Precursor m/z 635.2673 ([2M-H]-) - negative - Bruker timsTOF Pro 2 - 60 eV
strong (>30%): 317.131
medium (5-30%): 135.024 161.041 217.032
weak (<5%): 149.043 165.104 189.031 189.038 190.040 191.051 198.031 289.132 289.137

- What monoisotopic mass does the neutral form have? 318.1380
- Top-ranked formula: C17H19FN2O3
- MS2 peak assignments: 317.131 C17H18FN2O3-; 161.041 C10H6FO-
- Report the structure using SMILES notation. NC1CCCN(C(=O)c2ccc(COc3ccc(F)cc3)o2)C1
